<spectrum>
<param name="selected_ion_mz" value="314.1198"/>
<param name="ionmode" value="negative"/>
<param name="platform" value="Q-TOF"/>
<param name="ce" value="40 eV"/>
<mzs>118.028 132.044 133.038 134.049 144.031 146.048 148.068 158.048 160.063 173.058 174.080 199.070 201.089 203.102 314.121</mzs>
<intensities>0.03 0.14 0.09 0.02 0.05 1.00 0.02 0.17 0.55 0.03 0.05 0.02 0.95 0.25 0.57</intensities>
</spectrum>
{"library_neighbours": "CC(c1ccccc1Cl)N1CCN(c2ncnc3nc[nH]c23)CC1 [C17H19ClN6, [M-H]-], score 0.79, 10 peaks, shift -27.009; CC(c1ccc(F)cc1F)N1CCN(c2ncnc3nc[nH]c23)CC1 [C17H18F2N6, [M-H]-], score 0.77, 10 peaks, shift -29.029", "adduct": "[M-H]-", "formula": "C14H17N7S", "name": "6-{4-[(2-methyl-1,3-thiazol-4-yl)methyl]piperazin-1-yl}-7H-purine", "smiles": "Cc1nc(CN2CCN(c3ncnc4nc[nH]c34)CC2)cs1"}
